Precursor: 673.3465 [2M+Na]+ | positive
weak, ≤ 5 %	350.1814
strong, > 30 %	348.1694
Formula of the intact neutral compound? C19H23N3O2
Instrument: Bruker timsTOF Pro 2
Energy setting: 20/40/60 eV combined
CCS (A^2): 276.9
